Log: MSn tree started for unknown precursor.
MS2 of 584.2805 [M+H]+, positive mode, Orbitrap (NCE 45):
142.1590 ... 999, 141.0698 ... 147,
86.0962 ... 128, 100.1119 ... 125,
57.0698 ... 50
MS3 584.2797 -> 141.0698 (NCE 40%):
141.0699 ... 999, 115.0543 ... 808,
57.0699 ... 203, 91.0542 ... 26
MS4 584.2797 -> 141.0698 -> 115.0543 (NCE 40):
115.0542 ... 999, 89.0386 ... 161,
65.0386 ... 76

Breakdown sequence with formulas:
C33H44Cl2N3O2+ -(C22H35Cl2N3O2)-> C11H9+ -(C2H2)-> C9H7+
Formula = C33H43Cl2N3O2
Smiles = CC(C)CN(CC(=O)N1CCN(CC(OCc2ccc3ccccc3c2)c2ccc(Cl)cc2Cl)CC1)CC(C)C
